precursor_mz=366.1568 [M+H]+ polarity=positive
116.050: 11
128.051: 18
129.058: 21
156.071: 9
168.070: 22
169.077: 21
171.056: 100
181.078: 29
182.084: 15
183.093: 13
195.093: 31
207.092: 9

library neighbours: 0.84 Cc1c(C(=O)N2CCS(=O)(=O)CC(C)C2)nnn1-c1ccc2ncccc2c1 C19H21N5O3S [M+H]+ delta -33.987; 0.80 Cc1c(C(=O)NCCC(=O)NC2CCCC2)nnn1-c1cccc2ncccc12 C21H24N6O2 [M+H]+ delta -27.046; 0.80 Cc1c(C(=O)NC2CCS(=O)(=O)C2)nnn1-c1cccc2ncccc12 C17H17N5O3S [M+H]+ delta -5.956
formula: C19H19N5O3
rdbe: 13
groups: carboxylic acid, amide, benzene ring, pyridine
name: 2-{N-cyclopropyl-1-[5-methyl-1-(quinolin-5-yl)-1H-1,2,3-triazol-4-yl]formamido}propanoic acid
smiles: c1ccc(-n2nnc(C(=O)N(C3CC3)C(C)C(=O)O)c2C)c2cccnc12
instrument: Bruker timsTOF Pro 2
collision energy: 60 eV
ccs: 196.3
